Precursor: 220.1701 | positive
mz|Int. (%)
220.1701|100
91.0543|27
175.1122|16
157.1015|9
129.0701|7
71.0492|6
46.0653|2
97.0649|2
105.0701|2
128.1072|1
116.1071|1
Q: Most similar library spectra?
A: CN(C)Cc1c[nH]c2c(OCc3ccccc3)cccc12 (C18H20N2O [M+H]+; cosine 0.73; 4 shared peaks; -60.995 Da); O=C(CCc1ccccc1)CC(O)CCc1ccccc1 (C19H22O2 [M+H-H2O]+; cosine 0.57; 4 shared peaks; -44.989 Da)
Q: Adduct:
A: [M+H]+
Q: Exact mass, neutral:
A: 219.1623
Q: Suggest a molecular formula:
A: C14H21NO
Q: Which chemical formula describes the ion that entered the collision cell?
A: C14H22NO+
Q: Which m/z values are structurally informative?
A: 91.0543 = benzyl/tropylium
Q: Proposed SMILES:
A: CCNC(Cc1ccccc1)C1CCCO1
Q: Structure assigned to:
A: Zylofuramine
Q: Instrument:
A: Orbitrap ID-X
Q: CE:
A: 20% (normalized)
